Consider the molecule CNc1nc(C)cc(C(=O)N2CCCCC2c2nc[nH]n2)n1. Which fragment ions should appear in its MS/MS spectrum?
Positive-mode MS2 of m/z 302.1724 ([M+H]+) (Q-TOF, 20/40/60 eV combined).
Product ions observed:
81.045 → 24 "C4H5N2+" | 84.081 → 27 "C5H10N+" | 95.061 → 52 "C5H7N2+" | 122.072 → 74 "C6H8N3+" | 136.087 → 17 "C7H10N3+" | 233.140 → 59 "C12H17N4O+"
284.163 → 9 "C14H18N7+" | 302.173 → 100 "C14H20N7O+"
